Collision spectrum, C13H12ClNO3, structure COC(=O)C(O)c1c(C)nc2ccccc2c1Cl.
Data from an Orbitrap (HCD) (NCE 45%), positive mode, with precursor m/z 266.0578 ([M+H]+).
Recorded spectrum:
143.073 24% (C10H9N+)
171.068 10% (C11H9NO+)
172.075 15% (C11H10NO+)
188.026 10% (C11H7ClN+)
202.086 22% (C12H12NO2+)
206.036 100% (C11H9ClNO+)
207.044 12% (C11H10ClNO+)
266.058 12% (C13H13ClNO3+)
